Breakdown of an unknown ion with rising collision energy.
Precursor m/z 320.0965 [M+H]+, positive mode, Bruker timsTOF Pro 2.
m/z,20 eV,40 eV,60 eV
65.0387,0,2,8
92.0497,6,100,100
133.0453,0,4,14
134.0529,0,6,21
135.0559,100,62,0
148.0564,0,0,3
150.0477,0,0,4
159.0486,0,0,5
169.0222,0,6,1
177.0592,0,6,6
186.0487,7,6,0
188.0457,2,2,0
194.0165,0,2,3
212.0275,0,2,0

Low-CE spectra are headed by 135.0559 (C7H7N2O+); high-CE spectra are headed by 92.0497 (C6H6N+).
- Composition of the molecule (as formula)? C16H15ClFN3O
- Predicted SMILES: O=C(NCc1ccccn1)N1CCc2c(Cl)cc(F)cc2C1
